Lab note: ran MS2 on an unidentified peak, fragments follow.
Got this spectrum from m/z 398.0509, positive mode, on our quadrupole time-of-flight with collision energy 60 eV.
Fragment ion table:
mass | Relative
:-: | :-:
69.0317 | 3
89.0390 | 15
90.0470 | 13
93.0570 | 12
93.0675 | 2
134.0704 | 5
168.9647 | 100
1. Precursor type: [M+H]+
2. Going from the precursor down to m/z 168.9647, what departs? C12H11N3O2
3. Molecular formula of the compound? C19H16BrN3O2
4. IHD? 13
5. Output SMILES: O=C(Cc1ccc(Br)cc1)Nc1cccc(-c2noc(C3CC3)n2)c1
